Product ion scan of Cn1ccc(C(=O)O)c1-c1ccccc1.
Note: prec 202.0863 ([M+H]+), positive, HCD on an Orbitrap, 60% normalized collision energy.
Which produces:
LARGE, 30-100%:
91.0539 115.0540 128.0618 143.0727 [C10H9N+]
MEDIUM, 5-30%:
116.0618 117.0571 117.0696 129.0696 154.0649 [C11H8N+] 155.0728 [C11H9N+] 156.0805 [C11H10N+] 184.0755 [C12H10NO+]
